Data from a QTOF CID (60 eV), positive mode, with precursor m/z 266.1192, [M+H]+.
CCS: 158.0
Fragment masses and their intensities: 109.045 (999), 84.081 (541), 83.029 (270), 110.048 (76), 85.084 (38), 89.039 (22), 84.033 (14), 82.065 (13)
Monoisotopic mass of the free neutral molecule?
265.1114
Which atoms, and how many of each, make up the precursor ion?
C14H17FNO3+
Label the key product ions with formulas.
109.045 C7H6F+, 84.081 C5H10N+
m/z 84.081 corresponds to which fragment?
C5H10N+
Single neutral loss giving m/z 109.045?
C7H11NO3
Hallmark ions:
109.045 = fluorobenzyl, 84.081 = tetrahydropyridinium (piperidine type)
Molecular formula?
C14H16FNO3
Rings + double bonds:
7
Detected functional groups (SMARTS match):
carboxylic acid, amide, benzene ring, piperidine, aryl fluoride
What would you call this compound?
(2R)-1-[2-(4-fluorophenyl)acetyl]piperidine-2-carboxylic acid
Tentative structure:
O=C(O)C1CCCCN1C(=O)Cc1ccc(F)cc1
